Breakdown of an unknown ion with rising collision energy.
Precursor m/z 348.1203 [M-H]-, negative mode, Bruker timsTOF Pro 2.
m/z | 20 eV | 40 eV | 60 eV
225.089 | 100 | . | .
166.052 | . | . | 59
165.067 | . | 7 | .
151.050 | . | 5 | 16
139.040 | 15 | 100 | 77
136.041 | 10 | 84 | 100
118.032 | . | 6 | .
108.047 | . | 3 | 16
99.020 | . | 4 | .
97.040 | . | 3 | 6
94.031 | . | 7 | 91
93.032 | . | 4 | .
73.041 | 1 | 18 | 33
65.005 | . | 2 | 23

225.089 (C10H13N2O4-) dominates at low energy and 136.041 (C7H6NO2-) at high energy.
For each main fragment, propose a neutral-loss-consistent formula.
225.089 C10H13N2O4-; 166.052 C8H8NO3-; 151.050 C7H7N2O2-; 139.040 C7H7O3-; 136.041 C7H6NO2-; 108.047 C6H6NO-; 94.031 C5H4NO-; 73.041 C2H5N2O-
Empirical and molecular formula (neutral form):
C16H19N3O6
Molecular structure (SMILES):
COC(=O)c1cc(CNC(=O)CNC(=O)NCc2ccco2)oc1C
Annotated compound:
methyl 5-{[2-({[(furan-2-yl)methyl]carbamoyl}amino)acetamido]methyl}-2-methylfuran-3-carboxylate
